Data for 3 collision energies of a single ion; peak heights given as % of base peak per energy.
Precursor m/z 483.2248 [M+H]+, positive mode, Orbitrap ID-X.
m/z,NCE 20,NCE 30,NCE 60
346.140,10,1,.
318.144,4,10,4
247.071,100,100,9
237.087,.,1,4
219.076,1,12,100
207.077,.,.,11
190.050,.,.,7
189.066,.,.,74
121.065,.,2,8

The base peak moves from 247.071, C12H11N2O4+, at the lowest energy to 219.076, C11H11N2O3+, at the highest.
Q: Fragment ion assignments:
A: 346.140 C17H20N3O5+, 318.144 C16H20N3O4+, 247.071 C12H11N2O4+, 219.076 C11H11N2O3+, 207.077 C10H11N2O3+, 189.066 C10H9N2O2+
Q: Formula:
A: C25H30N4O6
Q: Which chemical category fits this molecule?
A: Amino acids, peptides, and analogues
Q: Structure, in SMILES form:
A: COc1cc2ncn(CC(=O)NC(C(=O)NCCc3ccc(O)cc3)C(C)C)c(=O)c2cc1OC
